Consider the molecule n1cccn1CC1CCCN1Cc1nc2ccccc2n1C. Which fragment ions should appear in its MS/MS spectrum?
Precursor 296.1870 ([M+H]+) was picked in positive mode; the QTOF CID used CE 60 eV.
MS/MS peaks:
MZ|Intensity|assignment
77.0387|10|C6H5+
81.0576|6|C5H7N+
94.0653|5|C6H8N+
96.0810|100|C6H10N+
128.0497|5|C9H6N+
145.0766|34|C9H9N2+
